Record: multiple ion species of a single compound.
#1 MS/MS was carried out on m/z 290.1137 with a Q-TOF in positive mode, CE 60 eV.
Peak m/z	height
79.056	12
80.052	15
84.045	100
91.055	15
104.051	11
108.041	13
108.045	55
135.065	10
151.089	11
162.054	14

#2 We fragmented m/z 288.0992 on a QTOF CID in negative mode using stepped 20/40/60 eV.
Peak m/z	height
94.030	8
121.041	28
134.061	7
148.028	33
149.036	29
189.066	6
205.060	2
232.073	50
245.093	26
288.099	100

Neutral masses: 289.1064 from 290.1137 as [M+H]+; 289.1065 from 288.0992 as [M-H]-.
FORMULA	C14H15N3O4
FRAGMENTS	from the [M-H]- precursor, 245.093 C13H13N2O3-, 232.073 C11H10N3O3-, 149.036 C7H5N2O2-, 148.028 C7H4N2O2-, 121.041 C6H5N2O-
SMILES	CC1Oc2ccc(NC(=O)C3CCC(=O)N3)cc2NC1=O
